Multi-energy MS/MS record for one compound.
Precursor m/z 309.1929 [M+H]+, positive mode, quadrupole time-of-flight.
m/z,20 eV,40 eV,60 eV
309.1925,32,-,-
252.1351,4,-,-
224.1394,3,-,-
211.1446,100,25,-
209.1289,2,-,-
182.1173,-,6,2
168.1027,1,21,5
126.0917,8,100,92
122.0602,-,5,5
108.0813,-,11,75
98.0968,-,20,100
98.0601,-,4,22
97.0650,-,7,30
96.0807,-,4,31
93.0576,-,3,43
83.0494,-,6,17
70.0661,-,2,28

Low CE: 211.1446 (C11H19N2O2+) most intense. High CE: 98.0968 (C6H12N+) most intense.
{"fragments": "211.1446 C11H19N2O2+, 168.1027 C9H14NO2+, 126.0917 C7H12NO+, 108.0813 C7H10N+, 98.0968 C6H12N+, 98.0601 C5H8NO+, 97.0650 C6H9O+, 96.0807 C6H10N+", "formula": "C15H24N4O3", "smiles": "C1(NC(=O)C(O)C2CCN(Cc3noc(CC)n3)CC2)CC1"}
